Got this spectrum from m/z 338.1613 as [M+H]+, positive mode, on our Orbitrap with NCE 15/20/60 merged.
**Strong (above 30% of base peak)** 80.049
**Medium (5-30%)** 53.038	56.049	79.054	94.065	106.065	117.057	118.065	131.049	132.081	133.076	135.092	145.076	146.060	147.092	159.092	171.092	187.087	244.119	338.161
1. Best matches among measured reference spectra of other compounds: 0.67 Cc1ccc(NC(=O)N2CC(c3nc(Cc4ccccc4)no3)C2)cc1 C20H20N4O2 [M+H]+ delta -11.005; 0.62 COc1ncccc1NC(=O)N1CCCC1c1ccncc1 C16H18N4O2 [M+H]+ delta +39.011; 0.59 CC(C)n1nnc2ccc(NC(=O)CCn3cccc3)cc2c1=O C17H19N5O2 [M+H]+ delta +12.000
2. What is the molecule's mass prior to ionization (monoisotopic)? 337.1539
3. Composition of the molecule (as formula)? C18H19N5O2
4. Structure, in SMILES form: O=C(Cn1cccc1)N1CC(n2cc(COc3ccccc3)nn2)C1
5. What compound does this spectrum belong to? 1-(3-(4-(phenoxymethyl)-1H-1,2,3-triazol-1-yl)azetidin-1-yl)-2-(1H-pyrrol-1-yl)ethanone
